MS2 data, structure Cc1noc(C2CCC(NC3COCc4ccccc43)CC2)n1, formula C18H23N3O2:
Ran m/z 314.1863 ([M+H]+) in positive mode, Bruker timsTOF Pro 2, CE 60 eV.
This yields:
77.0394 (300), 79.0551 (264), 81.0707 (100), 103.0549 (186), 105.0705 (999), 111.0560 (36)
